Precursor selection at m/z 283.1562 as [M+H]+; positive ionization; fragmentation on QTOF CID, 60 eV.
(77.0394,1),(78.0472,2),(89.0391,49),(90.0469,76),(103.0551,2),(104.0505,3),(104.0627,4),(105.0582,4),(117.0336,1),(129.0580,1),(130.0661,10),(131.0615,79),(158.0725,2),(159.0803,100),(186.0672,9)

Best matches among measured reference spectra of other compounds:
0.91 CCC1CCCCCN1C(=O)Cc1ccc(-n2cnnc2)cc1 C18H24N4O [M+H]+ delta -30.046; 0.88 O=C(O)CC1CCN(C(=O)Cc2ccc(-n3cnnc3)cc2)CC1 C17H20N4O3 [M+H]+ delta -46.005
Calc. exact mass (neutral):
282.1481
Candidate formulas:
C14H23N2O2P (-2.8 ppm), C16H18N4O (+3.1 ppm), C15H23ClN2O (-3.4 ppm), C11H24FN2O3P (-6.9 ppm), C13H24F2O2S (+8.6 ppm); 20 CHNOPSFCl formulas within 10 ppm
Empirical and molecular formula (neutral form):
C16H18N4O
What's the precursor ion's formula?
C16H19N4O+
Which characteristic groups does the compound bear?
amide, benzene ring
Tentative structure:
O=C(Cc1ccc(-n2cnnc2)cc1)N1CCC1C1CC1
